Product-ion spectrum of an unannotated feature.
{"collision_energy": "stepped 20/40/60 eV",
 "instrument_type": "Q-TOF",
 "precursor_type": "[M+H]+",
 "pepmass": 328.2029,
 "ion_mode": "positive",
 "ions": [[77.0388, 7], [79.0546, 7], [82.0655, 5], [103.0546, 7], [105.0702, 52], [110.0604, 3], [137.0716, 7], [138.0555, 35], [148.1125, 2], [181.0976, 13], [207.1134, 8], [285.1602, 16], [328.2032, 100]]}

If [M+H]+ is correct, the neutral compound is 328.2029 - 1.0073 = 327.1956 Da.
There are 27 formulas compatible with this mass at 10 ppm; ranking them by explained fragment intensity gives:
C19H25N3O2 +2.9 ppm, 100%
C16H26FN3O3 -0.6 ppm, 90%
C16H29N3O2S -7.4 ppm, 90%
Fragments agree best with C19H25N3O2, which has 9 rings plus double bonds and a +2.9 ppm error.
Identify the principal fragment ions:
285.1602 C17H21N2O2+, loss of C2H5N
207.1134 C11H15N2O2+, loss of C8H11N
181.0976 C9H13N2O2+, loss of C10H13N
138.0555 C7H8NO2+, loss of C12H18N2
105.0702 C8H9+, loss of C11H17N3O2
Fragmentation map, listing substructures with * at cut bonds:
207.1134 *CCN(CC*)C(=O)c1ncoc1C(C)C
138.0555 *C(=O)c1ncoc1C(C)C
105.0702 *CCc1ccccc1
Conclusion: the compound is CC(C)c1ocnc1C(=O)N1CCN(CCc2ccccc2)CC1, formula C19H25N3O2.
